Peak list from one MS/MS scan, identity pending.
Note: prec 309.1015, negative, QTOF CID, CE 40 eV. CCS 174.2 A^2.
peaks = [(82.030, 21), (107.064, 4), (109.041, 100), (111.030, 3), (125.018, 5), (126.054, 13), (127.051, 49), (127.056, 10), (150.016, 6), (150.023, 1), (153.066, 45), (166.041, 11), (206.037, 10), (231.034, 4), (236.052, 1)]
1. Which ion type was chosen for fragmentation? [M-H]-
2. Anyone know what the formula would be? C15H19ClN2O3
3. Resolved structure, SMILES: COC(c1ccc(Cl)cc1)C(C)NC(=O)C1CCC(=O)N1
